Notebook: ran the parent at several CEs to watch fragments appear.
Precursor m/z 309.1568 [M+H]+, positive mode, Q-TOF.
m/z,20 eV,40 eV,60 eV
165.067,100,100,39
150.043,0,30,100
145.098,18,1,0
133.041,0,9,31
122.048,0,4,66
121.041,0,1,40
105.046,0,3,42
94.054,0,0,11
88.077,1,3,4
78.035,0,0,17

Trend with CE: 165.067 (C8H9N2O2+) dominant early, 150.043 (C7H6N2O2+) dominant late.
FORMULA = C14H20N4O4
SMILES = COc1ccc(NC(=O)NCC(=O)N2CCOCC2)c(C)n1
NAME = 3-(6-methoxy-2-methylpyridin-3-yl)-1-[2-(morpholin-4-yl)-2-oxoethyl]urea
